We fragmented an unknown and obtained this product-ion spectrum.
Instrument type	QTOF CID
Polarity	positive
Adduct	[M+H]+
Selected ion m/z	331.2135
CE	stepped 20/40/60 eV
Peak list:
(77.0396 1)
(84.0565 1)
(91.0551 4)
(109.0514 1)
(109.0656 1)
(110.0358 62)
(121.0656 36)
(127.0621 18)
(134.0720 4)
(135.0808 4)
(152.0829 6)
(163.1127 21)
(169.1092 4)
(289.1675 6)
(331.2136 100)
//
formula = C18H26N4O2
smiles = COc1ccc(CC(C)(C)NC(=O)c2cnn(C(C)C)c2N)cc1
name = 5-amino-N-[1-(4-methoxyphenyl)-2-methylpropan-2-yl]-1-(propan-2-yl)-1H-pyrazole-4-carboxamide
